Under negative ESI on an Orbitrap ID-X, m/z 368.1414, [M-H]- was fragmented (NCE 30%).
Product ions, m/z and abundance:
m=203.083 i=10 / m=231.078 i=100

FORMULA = C20H20FN3O3
FRAGMENTS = 231.078 C12H11N2O3-, 203.083 C11H11N2O2-
GROUPS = amide, lactam, benzene ring, aryl fluoride
SMILES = CNC(=O)c1cccc(NC(=O)C2CC(=O)N(c3ccc(F)c(C)c3)C2)c1
